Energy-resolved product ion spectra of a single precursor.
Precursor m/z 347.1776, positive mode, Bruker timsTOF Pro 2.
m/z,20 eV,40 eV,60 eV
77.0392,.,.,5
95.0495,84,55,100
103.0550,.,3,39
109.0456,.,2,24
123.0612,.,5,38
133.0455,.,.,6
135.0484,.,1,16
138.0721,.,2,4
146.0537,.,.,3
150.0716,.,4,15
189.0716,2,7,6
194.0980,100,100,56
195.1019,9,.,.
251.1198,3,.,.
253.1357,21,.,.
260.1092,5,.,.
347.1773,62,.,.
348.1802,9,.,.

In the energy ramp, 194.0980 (C11H13FNO+) starts as the base peak and 95.0495 (C6H7O+) ends as it.
1. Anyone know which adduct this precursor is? [M+H]+
2. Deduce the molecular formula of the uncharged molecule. C19H23FN2O3
3. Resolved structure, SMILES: o1c(C)ccc1CN(C)C(=O)C(c1cccc(F)c1)N1CCOCC1
4. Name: 2-(3-fluorophenyl)-N-methyl-N-[(5-methylfuran-2-yl)methyl]-2-(morpholin-4-yl)acetamide
